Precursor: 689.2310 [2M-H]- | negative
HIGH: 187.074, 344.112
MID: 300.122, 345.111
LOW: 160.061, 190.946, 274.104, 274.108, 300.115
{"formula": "C16H18F3NO4", "precursor_ion": "C32H35F6N2O8-", "fragments": "344.112 C16H17F3NO4-; 300.122 C15H17F3NO2-; 187.074 C10H10F3-", "name": "4-{2-methyl-2-[3-(trifluoromethyl)phenyl]propanoyl}morpholine-2-carboxylic acid", "smiles": "CC(C)(C(=O)N1CCOC(C(=O)O)C1)c1cccc(C(F)(F)F)c1", "instrument": "Bruker timsTOF Pro 2", "collision_energy": "60 eV", "ccs": "245.9"}
